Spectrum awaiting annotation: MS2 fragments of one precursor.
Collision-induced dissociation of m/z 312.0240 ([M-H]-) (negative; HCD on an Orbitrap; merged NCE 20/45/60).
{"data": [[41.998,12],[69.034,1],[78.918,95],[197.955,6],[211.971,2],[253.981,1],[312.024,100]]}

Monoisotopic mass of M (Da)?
313.0314
Elemental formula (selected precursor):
C13H15BrNO3-
Peak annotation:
197.955 C7H5BrNO-, 78.918 Br-, 41.998 CNO-
Give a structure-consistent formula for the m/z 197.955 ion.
C7H5BrNO-
If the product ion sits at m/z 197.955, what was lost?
C6H10O2
What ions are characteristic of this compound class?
78.918 = bromide; 41.998 = cyanate
Give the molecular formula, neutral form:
C13H16BrNO3
Rings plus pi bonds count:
6
List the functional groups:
amide, alcohol, benzene ring, aryl bromide
Can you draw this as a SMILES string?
O=C(NCC1(O)CCOCC1)c1cccc(Br)c1
